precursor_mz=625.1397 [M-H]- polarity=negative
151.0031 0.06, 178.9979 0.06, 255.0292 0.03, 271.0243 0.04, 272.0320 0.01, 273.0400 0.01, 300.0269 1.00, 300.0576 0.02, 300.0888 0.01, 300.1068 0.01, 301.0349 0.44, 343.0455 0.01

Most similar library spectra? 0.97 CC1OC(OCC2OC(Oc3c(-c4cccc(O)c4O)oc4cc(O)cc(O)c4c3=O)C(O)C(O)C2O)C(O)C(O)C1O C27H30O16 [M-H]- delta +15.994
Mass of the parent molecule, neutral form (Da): 626.1483
What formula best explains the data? C27H30O17
Interpreted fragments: 301.0349 C15H9O7-, 300.0269 C15H8O7-, 271.0243 C14H7O6-, 151.0031 C7H3O4-
Class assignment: Phenylpropanoids and polyketides / Flavonoids
What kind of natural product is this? Shikimates and Phenylpropanoids / Flavonoids
Q: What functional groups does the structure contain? phenol, alcohol, glycoside, benzene ring
Compound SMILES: C1(O)C(CO)OC(OCC2OC(Oc3c(-c4ccc(O)c(O)c4)oc4cc(O)cc(O)c4c3=O)C(O)C(O)C2O)C(O)C1O
Compound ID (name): Quercetin 3-gentiobioside
From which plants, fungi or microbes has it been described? Vicia faba, Vachellia tortilis, among others
Which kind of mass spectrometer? Orbitrap ID-X
Collision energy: 45% (normalized)
